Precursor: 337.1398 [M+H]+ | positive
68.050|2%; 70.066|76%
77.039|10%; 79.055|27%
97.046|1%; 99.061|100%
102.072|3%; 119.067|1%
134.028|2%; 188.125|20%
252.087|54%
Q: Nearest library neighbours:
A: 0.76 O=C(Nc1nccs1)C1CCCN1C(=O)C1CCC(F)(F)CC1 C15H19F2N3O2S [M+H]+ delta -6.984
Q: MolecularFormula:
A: C14H22F2N2O3S
Q: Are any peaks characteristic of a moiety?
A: 70.066 = pyrrolinium (proline/pyrrolidine immonium)
Q: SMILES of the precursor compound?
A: O=C(NC1CC1)C1CCCN1S(=O)(=O)CC1CCCC1(F)F
Q: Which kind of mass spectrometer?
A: Bruker timsTOF Pro 2
Q: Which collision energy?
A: 40 eV
Q: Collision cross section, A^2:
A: 170.9
